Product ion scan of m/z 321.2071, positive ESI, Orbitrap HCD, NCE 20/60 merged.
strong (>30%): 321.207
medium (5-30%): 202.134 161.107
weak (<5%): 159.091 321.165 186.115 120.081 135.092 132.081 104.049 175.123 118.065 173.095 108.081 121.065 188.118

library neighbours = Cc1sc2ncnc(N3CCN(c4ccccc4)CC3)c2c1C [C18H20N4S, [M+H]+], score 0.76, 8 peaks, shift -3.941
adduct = [M+H]+
neutral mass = 320.2001
formula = C20H24N4
precursor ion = C20H25N4+
fragments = 202.134 C12H16N3+; 161.107 C10H13N2+; 159.091 C10H11N2+
groups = aniline nitrogen; benzene ring; piperazine; pyrimidine
smiles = c1ccc(N2CCN(c3nc(C4CC4)nc4c3CCC4)CC2)cc1
